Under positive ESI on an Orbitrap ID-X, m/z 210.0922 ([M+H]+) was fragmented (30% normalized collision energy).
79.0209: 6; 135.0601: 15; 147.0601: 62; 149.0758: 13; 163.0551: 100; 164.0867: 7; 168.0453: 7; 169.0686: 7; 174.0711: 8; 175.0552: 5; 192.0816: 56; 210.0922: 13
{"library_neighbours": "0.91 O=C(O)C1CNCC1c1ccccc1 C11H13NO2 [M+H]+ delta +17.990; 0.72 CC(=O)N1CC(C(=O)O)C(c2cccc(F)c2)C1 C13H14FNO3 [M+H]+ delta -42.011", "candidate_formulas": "C11H12FNO2 (-1.4 ppm), C6H13ClFN5 (+2.7 ppm), C14H11NO (+4.1 ppm)", "formula": "C11H12FNO2", "neutral_losses": "H2O (water) to 192.0816", "groups": "carboxylic acid, secondary amine, benzene ring, pyrrolidine, aryl fluoride", "smiles": "O=C(O)C1CNCC1c1cccc(F)c1"}
